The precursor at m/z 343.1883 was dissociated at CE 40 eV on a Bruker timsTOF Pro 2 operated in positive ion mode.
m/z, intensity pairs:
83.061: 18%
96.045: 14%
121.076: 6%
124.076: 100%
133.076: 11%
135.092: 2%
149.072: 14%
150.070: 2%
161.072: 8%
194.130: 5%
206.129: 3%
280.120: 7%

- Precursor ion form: [M+H]+
- Based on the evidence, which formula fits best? C17H22N6O2
- Write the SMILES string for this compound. CCN1C(=O)CC(CNC(=O)c2cnc(C)cn2)C1c1nccn1C
